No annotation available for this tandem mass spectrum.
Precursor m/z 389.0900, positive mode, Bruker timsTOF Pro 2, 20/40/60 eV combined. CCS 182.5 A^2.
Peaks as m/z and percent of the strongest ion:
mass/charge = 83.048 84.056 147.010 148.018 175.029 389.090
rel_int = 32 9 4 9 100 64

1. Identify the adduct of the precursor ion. [M+H]+
2. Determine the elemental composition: C15H15F3N4O3S
3. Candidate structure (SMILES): Cn1nncc1S(=O)(=O)N1CC=C(c2cccc(OC(F)(F)F)c2)CC1
